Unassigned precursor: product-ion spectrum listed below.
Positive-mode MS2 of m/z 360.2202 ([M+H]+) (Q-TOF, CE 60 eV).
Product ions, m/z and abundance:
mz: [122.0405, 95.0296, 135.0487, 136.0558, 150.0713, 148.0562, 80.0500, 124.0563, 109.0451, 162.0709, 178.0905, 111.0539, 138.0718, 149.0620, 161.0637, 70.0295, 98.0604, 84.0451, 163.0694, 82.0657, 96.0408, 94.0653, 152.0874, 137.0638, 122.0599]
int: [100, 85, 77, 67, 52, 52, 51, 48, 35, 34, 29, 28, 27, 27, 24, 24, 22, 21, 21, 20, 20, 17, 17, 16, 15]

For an [M+H]+ ion, the uncharged species has mass 360.2202 - 1.0073 = 359.2129 Da.
Formula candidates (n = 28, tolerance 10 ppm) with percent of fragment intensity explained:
C16H27F2N5O2 -1.0 ppm, 84%
C19H26FN5O +2.2 ppm, 93%
C16H30FN5OS -7.2 ppm, 86%
Note: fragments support C19H26FN5O best. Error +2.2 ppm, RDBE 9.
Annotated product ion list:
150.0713 C9H9FN+, loss of C10H18N4O
136.0558 C8H7FN+, loss of C11H20N4O
135.0487 C8H6FN+, loss of C11H21N4O
122.0405 C7H5FN+, loss of C12H22N4O
95.0296 C6H4F+, loss of C13H23N5O
Record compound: 4-(3-fluorophenyl)-2-methyl-1-[1-(3-methylbutyl)-1H-1,2,3-triazole-4-carbonyl]piperazine [C19H26FN5O] CC(C)CCn1cc(C(=O)N2CCN(c3cccc(F)c3)CC2C)nn1
